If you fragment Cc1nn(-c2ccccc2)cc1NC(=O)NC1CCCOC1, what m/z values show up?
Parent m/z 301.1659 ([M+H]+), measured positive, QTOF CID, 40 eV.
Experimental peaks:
strong (>30%): 157.077 [C10H9N2+] 200.082 [C11H10N3O+]
medium (5-30%): 81.046 [C4H5N2+] 130.066 131.063 156.069 [C10H8N2+] 172.088 [C10H10N3+] 182.072 [C11H8N3+]
